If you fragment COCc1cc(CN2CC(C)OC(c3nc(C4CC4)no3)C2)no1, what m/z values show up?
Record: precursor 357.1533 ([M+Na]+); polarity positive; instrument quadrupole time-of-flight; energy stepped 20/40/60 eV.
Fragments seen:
84.045[0.03]|95.060[0.07]|112.077[0.27]|222.124[1.00]|357.153[0.22]
Collision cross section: 184.7
